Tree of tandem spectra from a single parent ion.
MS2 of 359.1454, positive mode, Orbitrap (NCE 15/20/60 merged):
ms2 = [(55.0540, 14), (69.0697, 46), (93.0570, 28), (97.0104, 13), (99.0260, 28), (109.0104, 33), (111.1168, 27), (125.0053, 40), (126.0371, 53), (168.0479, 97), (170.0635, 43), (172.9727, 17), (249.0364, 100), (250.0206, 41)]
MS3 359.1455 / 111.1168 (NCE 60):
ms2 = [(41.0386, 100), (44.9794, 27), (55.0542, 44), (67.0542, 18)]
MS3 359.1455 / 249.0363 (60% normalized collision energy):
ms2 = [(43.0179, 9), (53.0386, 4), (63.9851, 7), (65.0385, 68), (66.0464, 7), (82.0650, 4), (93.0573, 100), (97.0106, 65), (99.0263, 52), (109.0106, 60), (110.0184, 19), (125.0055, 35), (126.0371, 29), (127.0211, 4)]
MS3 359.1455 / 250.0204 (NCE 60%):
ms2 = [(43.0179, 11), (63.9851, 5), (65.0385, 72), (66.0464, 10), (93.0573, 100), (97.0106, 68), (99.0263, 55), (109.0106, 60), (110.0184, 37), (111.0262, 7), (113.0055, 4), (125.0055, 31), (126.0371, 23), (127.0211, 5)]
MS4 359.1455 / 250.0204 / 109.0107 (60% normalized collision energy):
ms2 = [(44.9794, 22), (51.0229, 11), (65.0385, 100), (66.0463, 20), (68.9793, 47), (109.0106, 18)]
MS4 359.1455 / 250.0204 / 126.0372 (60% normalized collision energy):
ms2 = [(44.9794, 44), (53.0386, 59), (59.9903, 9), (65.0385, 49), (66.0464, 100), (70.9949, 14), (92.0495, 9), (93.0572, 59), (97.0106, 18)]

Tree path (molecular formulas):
C16H27N2O3S2+, minus C8H12N2O3S2 gives C8H15+
C16H27N2O3S2+, minus C8H14 gives C8H13N2O3S2+
Identify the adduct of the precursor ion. [M+H]+
Determine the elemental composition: C16H26N2O3S2
Canonical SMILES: C1CCCCCCC1NS(=O)(=O)c1ccc(CCNC(C)=O)s1
